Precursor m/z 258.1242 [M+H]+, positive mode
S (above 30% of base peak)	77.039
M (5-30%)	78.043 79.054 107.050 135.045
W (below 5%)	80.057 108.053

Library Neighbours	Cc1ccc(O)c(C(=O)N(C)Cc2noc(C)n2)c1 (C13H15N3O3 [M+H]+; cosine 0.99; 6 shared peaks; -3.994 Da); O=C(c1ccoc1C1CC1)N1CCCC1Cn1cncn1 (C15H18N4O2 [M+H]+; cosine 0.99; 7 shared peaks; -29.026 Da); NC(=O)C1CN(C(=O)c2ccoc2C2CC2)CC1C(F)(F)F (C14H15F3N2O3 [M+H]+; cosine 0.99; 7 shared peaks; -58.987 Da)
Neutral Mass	257.1164
Formula	C14H15N3O2
Precursor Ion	C14H16N3O2+
Fragments	107.050 C7H7O+; 79.054 C6H7+; 77.039 C6H5+
Groups	amide; phenol; benzene ring; pyrazole
Smiles	Oc1cc(C(=O)N2CCCc3n[nH]cc32)ccc1C
Instrument	Bruker timsTOF Pro 2
Collision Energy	60 eV
Ccs	167.0
